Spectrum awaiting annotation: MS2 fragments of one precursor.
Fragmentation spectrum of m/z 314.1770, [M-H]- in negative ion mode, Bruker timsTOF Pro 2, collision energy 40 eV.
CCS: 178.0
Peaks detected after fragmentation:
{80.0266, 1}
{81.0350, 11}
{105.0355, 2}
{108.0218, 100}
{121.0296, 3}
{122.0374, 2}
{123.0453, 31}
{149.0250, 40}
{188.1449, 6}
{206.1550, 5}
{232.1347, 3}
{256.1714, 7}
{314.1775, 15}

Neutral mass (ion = [M-H]-): 314.1770 + 1.0073 = 315.1843 Da.
Formula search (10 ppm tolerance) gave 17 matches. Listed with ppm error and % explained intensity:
C16H26FNO4 -1.0 ppm, 79%
C19H25NO3 +2.6 ppm, 99%
C14H26ClN5O +5.4 ppm, 79%
C13H26N5O2P +5.9 ppm, 81%
C12H22FN7O2 +7.5 ppm, 81%
Since C19H25NO3 explains more fragment intensity than any rival, it was chosen (+2.6 ppm, RDBE 8).
Fragment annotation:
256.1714 C17H22NO-, loss of C2H2O2
232.1347 C14H18NO2-, loss of C5H6O
206.1550 C13H20NO-, loss of C6H4O2
188.1449 C13H18N-, loss of C6H6O3
149.0250 C8H5O3-, loss of C11H19N
123.0453 C7H7O2-, loss of C12H17NO
121.0296 C7H5O2-, loss of C12H19NO
108.0218 C6H4O2-, loss of C13H20NO
81.0350 C5H5O-, loss of C14H19NO2
These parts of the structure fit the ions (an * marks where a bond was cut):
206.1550 *CC(=O)NCC12CC3CC(CC(C3)C1)C2
149.0250 *C(=O)COc1ccccc1O
123.0453 *COc1ccccc1O
121.0296 *COc1ccccc1O
So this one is N-[(adamantan-1-yl)methyl]-2-(2-hydroxyphenoxy)acetamide, C19H25NO3, with SMILES O=C(COc1ccccc1O)NCC12CC3CC(CC(C3)C1)C2.
